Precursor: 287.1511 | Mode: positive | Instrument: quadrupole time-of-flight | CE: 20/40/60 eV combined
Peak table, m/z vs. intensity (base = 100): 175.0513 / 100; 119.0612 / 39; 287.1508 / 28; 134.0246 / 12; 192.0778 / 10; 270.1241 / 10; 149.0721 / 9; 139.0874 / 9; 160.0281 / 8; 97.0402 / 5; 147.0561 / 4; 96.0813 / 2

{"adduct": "[M+H]+", "fragments": "270.1241 C15H16N3O2+; 192.0778 C9H10N3O2+; 175.0513 C9H7N2O2+; 160.0281 C8H4N2O2+; 149.0721 C8H9N2O+; 139.0874 C7H11N2O+; 134.0246 C7H4NO2+; 119.0612 C7H7N2+", "formula": "C15H18N4O2", "rdbe": "9", "groups": "amide, primary amine, pyrrolidine, furan, pyrazole", "smiles": "Cn1cc(-c2ccoc2C(=O)N2CC3CCC3(N)C2)cn1"}
